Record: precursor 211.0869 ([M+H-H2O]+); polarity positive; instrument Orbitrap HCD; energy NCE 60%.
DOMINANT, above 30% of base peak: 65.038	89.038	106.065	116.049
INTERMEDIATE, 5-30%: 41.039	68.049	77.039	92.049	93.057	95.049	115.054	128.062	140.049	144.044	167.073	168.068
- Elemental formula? C13H12N2O2
- Which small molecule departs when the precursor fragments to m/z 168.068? C2H3O
- Any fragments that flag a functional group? 77.039 = phenyl
- Structure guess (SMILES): O=C(O)c1ccccc1-n1ccc(C2CC2)n1
